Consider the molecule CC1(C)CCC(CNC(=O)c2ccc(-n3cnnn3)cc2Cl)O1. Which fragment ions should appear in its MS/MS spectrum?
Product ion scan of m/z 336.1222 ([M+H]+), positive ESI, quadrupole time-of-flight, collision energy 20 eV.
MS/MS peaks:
large: [179.001]
medium: [290.107	196.028	196.023	178.996	130.125	125.991	112.111 [C7H14N+]	108.088	95.088	67.053 [C5H7+]]
